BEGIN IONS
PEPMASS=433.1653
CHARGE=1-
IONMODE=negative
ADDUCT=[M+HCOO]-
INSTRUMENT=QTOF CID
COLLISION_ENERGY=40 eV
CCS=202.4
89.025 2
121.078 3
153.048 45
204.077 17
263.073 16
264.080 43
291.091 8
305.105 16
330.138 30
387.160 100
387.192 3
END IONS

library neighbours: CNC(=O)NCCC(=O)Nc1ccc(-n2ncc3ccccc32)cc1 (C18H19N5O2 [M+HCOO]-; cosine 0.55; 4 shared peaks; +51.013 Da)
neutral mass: 388.1666
formula: C20H25ClN4O2
neutral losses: CH2O2 (formic acid from the adduct) to 387.160
smiles: CN1C(=O)CC(C(=O)NCC(C)(C)c2cccc(Cl)c2)C1c1nccn1C
